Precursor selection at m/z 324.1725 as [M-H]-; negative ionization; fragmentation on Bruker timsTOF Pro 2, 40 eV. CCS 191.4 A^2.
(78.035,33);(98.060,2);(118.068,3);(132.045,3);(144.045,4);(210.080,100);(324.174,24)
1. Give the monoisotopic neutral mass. 325.1790
2. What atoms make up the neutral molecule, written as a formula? C19H23N3O2
3. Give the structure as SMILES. O=C(Nc1ccc(CCN2CCC(O)CC2)cc1)c1ccncc1
